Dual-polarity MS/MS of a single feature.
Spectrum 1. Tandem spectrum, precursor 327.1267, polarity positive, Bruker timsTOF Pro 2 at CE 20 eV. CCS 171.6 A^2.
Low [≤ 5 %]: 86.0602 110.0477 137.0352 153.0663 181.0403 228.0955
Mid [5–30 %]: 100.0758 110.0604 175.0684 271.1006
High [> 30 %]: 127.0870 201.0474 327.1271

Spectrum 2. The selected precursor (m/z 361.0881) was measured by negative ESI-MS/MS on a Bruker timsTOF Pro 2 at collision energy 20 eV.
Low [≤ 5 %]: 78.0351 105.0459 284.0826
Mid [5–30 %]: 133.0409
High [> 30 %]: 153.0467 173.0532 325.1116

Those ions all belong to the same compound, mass 326.1194 from 327.1267 as [M+H]+; 326.1187 from 361.0881 as [M+Cl]-.
Formula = C14H16F2N4O3
Fragments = from the [M+Cl]- precursor, 325.1116 C14H15F2N4O3-; 173.0532 C7H7F2N2O-; 153.0467 C7H6FN2O-; 133.0409 C7H5N2O-
Name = 1-[2-(2,2-difluoroethoxy)pyridin-3-yl]-3-(5-ethyl-3-methyl-1,2-oxazol-4-yl)urea
Smiles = CCc1onc(C)c1NC(=O)Nc1cccnc1OCC(F)F
